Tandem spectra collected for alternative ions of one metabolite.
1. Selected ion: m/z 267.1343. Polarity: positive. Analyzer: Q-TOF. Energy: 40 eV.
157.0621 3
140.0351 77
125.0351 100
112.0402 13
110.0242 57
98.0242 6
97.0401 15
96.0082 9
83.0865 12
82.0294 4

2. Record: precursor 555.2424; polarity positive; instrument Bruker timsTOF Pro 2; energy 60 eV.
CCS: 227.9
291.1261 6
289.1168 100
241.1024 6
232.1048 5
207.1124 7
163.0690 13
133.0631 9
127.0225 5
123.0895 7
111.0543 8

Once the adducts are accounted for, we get 266.1270 from 267.1343 as [M+H]+, 266.1266 from 555.2424 as [2M+Na]+.
Which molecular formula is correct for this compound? C13H18N2O4. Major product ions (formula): from the [M+H]+ precursor, 140.0351 C6H6NO3+, 125.0351 C5H5N2O2+, 112.0402 C5H6NO2+, 110.0242 C5H4NO2+, 97.0401 C4H5N2O+. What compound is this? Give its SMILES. COC(=O)c1ncoc1CNC(=O)CCCC1CC1.
